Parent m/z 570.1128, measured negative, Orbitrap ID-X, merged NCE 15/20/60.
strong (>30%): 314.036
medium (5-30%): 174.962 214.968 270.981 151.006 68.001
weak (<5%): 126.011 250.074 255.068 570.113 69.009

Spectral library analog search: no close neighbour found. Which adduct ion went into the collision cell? [M-H]-. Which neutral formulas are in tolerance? C19H22ClF4N7O7 (-0.8 ppm), C27H26ClF4NO4S (-1.1 ppm), C27H27Cl2N5O3S (-1.9 ppm), C35H23Cl2N3O (-3.0 ppm); 358 CHNOPSFCl formulas within 5 ppm. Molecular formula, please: C27H27Cl2N5O3S. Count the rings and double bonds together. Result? 16. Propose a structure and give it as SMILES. CC(C)C(N=C(NS(=O)(=O)c1ccc(Cl)cc1)N1CC(c2ccccc2)C(c2ccc(Cl)cc2)=N1)C(N)=O.
